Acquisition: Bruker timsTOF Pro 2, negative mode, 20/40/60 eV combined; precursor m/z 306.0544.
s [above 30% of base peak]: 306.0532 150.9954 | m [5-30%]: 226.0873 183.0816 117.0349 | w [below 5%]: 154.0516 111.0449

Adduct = [M-H]-
Candidate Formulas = C15H14ClNO4 (+1.8 ppm), C13H10FN3O5 (+4.0 ppm), C9H15ClN5O3P (+5.1 ppm), C8H11ClFN7O3 (+6.8 ppm), C12H18ClNO4S (-9.2 ppm); 63 CHNOPSFCl formulas within 10 ppm
Formula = C15H14ClNO4
Fragments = 226.0873 C14H12NO2-; 150.9954 C8H4ClO-; 117.0349 C8H5O-
Smiles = CC(NC(=O)c1oc2ccccc2c1Cl)(C(=O)O)C1CC1
